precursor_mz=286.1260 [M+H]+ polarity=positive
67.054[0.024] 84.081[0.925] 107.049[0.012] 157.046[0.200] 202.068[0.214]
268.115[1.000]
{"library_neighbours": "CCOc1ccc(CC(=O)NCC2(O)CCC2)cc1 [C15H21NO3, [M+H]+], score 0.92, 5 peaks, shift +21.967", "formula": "C14H17F2NO3", "precursor_ion": "C14H18F2NO3+", "neutral_losses": "H2O (water) to 268.115", "smiles": "C(C(=O)NCC1(O)CCC1)c1ccc(OC(F)F)cc1", "instrument": "Bruker timsTOF Pro 2", "collision_energy": "20 eV", "ccs": "164.8"}
